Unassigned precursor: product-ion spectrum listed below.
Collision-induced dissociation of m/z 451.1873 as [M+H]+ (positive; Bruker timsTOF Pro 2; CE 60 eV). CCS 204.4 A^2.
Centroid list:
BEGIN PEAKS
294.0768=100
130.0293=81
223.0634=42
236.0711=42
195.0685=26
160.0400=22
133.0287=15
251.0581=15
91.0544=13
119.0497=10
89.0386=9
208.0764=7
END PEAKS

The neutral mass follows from [M+H]+ as 451.1873 - 1.0073 = 450.1800 Da.
With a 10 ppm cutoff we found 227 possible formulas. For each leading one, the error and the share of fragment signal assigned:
C26H22N6O2 -0.9 ppm, 74%
C17H24FN10O2P -1.1 ppm, 74%
C25H26N2O6 +2.1 ppm, 100%
In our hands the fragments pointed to C25H26N2O6: +2.1 ppm, RDBE 14.
Working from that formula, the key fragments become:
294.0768 C17H12NO4+, loss of C8H15NO2
236.0711 C15H10NO2+, loss of C10H17NO4
223.0634 C14H9NO2+, loss of C11H18NO4
160.0400 C9H6NO2+, loss of C16H21NO4
133.0287 C8H5O2+, loss of C17H22N2O4
130.0293 C8H4NO+, loss of C17H23NO5
119.0497 C8H7O+, loss of C17H20N2O5
91.0544 C7H7+, loss of C18H20N2O6; benzyl/tropylium
89.0386 C7H5+, loss of C18H22N2O6
The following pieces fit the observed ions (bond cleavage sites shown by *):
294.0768 *C(=O)c1cc(CN2C(=O)c3ccccc3C2=O)ccc1OC
236.0711 *c1ccc(CN2C(=O)c3ccccc3C2=O)cc1*
160.0400 *CN1C(=O)c2ccccc2C1=O
119.0497 *Cc1ccc(OC)c(*)c1
It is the C25H26N2O6 compound drawn as CCOC(=O)C1CCCN(C(=O)c2cc(CN3C(=O)c4ccccc4C3=O)ccc2OC)C1.
Remember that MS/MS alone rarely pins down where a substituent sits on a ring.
